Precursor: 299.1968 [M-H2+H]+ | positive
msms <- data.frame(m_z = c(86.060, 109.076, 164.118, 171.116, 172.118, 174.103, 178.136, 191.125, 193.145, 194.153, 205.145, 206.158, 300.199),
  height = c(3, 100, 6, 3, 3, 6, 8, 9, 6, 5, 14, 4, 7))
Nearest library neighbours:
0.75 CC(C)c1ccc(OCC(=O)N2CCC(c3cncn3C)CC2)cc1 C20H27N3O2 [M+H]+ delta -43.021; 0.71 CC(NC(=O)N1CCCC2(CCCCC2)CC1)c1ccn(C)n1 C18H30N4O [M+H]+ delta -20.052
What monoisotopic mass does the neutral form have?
300.2062
Formulas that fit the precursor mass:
C16H24N6 (-3.6 ppm), C18H27F3 (-4.4 ppm), C16H29FN2S (+5.4 ppm), C15H28F4O (-8.2 ppm), C11H24N8O2 (+9.8 ppm); 10 CHNOPSFCl formulas within 10 ppm
Composition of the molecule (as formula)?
C16H24N6
Does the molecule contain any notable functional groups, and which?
tertiary amine, pyrrolidine, pyrazole
Tentative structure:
Cc1c(CN2CCCC2c2ccc(N(C)C)nn2)cnn1C
Instrument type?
Bruker timsTOF Pro 2
Energy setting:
20 eV
Collision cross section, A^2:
176.4
